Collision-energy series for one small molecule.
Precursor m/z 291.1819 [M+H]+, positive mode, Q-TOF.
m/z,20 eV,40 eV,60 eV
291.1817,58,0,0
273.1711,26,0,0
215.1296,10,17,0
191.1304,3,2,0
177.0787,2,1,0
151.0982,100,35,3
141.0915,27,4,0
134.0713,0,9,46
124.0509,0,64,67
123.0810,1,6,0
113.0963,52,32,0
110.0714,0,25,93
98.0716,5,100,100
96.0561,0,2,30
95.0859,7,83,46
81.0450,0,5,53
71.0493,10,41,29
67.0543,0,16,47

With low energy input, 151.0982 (C7H11N4+) is the prominent product ion; with high energy input, 98.0716 (C4H8N3+) is.
Formula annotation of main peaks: 273.1711 C15H21N4O+, 215.1296 C12H15N4+, 151.0982 C7H11N4+, 141.0915 C8H13O2+, 134.0713 C7H8N3+, 124.0509 C5H6N3O+, 113.0963 C7H13O+, 110.0714 C5H8N3+
Q: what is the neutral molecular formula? C15H22N4O2
Molecular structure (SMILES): CCC1OCCCC1C(=O)Nc1cc(C)n(CCC#N)n1
